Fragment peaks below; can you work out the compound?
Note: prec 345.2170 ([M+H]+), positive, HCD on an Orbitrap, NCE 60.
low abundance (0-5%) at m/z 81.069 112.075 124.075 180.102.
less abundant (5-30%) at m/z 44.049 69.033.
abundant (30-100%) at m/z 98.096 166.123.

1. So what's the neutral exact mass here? 344.2100
2. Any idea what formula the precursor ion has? C20H29N2O3+
3. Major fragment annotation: 166.123 C10H16NO+, 112.075 C6H10NO+, 98.096 C6H12N+, 69.033 C4H5O+, 44.049 C2H6N+
4. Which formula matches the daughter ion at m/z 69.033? C4H5O+
5. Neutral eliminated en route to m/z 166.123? C10H13NO2
6. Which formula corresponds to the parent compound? C20H28N2O3
7. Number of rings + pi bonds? 8
8. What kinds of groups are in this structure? amide, benzene ring, piperidine
9. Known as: 4-[(1-CYCLOPROPANECARBONYLPIPERIDIN-3-YL)METHOXY]-N-(PROPAN-2-YL)BENZAMIDE
10. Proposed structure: CC(C)NC(=O)c1ccc(OCC2CCCN(C(=O)C3CC3)C2)cc1
